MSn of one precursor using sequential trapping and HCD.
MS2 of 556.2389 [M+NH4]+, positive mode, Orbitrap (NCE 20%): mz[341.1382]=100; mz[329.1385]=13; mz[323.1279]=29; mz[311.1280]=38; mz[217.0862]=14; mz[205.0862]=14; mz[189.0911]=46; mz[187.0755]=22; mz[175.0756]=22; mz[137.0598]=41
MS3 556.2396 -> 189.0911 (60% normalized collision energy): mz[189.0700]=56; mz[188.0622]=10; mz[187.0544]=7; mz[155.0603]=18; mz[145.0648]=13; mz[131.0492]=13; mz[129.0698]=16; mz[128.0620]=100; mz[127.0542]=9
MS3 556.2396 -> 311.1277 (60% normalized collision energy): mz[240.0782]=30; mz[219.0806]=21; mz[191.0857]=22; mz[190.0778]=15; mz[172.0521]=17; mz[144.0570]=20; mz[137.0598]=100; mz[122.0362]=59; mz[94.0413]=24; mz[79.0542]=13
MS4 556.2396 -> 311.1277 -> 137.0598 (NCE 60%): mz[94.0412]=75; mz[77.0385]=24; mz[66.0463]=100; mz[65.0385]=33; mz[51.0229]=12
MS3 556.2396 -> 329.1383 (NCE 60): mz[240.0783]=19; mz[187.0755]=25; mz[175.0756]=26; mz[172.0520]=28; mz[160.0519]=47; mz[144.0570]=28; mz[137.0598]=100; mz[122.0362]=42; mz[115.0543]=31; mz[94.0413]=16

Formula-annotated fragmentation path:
C26H38NO12+ -(C14H25NO10)-> C12H13O2+
C26H38NO12+ -(C7H19NO8)-> C19H19O4+ -(C11H10O2)-> C8H9O2+
C26H38NO12+ -(C7H17NO7)-> C19H21O5+
State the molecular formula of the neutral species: C26H34O12
NP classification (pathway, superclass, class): Shikimates and Phenylpropanoids / Lignans
Tentative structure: COc1cc(C(O)C2COC(c3ccc(OC4OC(CO)C(O)C(O)C4O)c(OC)c3)C2CO)ccc1O
Common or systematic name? challenge-125
